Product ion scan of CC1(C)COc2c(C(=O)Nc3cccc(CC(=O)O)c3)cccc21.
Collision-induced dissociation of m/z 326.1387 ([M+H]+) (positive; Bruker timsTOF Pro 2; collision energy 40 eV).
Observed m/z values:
+++ (> 30 %): 175.076,133.029. ++ (5–30 %): 280.134,265.109,264.103,238.087,173.061,132.045.
